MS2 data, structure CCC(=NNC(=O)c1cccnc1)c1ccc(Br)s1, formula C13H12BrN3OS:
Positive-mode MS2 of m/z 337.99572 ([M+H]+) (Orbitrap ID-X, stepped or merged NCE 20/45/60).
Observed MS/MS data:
- intense (>30%): 80.04933 [C5H6N+],337.99573 [C13H13BrN3OS+]
- moderate (5-30%): 79.04148 [C5H5N+],105.04456 [C6H5N2+],121.03951 [C6H5N2O+],123.05514 [C6H7N2O+],176.08190 [C9H10N3O+]
- faint (<5%): 96.04423
